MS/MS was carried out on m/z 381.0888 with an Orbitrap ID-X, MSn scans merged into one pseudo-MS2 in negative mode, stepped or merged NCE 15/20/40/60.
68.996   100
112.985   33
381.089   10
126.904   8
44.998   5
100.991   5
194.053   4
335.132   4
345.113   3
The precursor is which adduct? [M+Cl]-. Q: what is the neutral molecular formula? C17H19ClN4O2. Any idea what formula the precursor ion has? C17H19Cl2N4O2-. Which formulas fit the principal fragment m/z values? 345.113 C17H18ClN4O2-. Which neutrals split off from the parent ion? ClH (hydrogen chloride) to 345.113. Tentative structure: N1(C(C)=O)CCC(NC(=O)CCn2cc(Cl)cn2)c2ccccc21.
